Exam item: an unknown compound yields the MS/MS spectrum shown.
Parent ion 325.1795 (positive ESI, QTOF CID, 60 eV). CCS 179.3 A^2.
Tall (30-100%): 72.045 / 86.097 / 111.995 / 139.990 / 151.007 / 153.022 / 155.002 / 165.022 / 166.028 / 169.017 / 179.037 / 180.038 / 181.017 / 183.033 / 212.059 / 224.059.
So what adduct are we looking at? [M+H]+. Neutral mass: 324.1717. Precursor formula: C16H26ClN4O+. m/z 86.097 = C5H12N+. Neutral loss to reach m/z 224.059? C6H15N. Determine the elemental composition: C16H25ClN4O. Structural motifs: amide; tertiary amine; aniline nitrogen; pyridine; pyrrolidine; aryl chloride. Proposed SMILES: CCN(CC)C1CCN(c2ncc(C(=O)N(C)C)cc2Cl)C1.
